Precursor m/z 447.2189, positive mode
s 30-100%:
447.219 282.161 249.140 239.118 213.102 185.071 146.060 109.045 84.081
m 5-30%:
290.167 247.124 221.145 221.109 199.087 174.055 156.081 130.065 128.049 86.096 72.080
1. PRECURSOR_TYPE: [M+H]+
2. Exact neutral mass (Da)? 446.2118
3. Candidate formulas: C26H27FN4O2 (-0.4 ppm), C18H37ClFN2O5P (+0.8 ppm), C19H39ClO7S (+2.5 ppm); 81 CHNOPSFCl formulas within 5 ppm
4. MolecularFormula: C26H27FN4O2
5. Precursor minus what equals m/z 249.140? C12H10N2O
6. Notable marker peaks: 109.045 = fluorobenzyl
7. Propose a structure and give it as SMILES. O=C(c1nccc2ccccc12)N1CCCN(C2CCN(Cc3ccc(F)cc3)C2=O)CC1
8. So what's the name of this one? 1-[(4-FLUOROPHENYL)METHYL]-3-[4-(ISOQUINOLINE-1-CARBONYL)-1,4-DIAZEPAN-1-YL]PYRROLIDIN-2-ONE
9. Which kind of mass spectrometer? Orbitrap ID-X
10. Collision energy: NCE 45
